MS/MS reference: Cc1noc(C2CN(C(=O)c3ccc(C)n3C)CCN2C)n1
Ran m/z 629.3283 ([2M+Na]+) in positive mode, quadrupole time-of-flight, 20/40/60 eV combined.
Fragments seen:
122.061	133
220.144	31
242.127	415
326.159	999
Collision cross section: 242.8
